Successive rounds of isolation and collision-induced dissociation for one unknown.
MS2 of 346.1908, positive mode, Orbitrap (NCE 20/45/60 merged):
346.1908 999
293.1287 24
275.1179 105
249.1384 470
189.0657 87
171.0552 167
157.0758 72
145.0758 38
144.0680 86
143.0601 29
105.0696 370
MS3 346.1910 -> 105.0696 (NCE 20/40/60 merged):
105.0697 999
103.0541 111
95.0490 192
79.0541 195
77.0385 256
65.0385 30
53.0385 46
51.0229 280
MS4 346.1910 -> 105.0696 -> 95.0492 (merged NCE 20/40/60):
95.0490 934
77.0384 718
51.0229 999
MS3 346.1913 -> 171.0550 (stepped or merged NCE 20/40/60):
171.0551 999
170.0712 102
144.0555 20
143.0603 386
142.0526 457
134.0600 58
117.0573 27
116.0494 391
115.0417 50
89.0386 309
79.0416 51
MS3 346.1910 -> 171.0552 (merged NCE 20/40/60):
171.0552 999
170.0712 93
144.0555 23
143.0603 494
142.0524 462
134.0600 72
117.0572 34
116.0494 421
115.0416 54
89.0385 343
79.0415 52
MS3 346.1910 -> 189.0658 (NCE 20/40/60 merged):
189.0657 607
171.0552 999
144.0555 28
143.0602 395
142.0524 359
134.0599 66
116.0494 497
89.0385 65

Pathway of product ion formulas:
C22H24N3O+ -(C14H15N3O)-> C8H9+
C22H24N3O+ -(C12H17N)-> C10H7N2O+
C22H24N3O+ -(C12H17N)-> C10H7N2O+
Ion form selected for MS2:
[M+H]+
Which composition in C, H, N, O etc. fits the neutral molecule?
C22H23N3O
Structure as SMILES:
Cc1ccccc1Cn1cc(-c2ccncc2)cc1C(=O)NCC1CC1
Identify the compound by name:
N-(CYCLOPROPYLMETHYL)-1-[(2-METHYLPHENYL)METHYL]-4-(PYRIDIN-4-YL)-1H-PYRROLE-2-CARBOXAMIDE
